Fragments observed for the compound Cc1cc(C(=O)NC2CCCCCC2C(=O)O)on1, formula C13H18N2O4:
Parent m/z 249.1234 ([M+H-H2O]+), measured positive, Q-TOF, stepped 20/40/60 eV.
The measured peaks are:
67.054 Th / 15
77.038 Th / 3
79.054 Th / 5
82.029 Th / 2
91.054 Th / 8
93.070 Th / 5
95.086 Th / 70
123.081 Th / 100
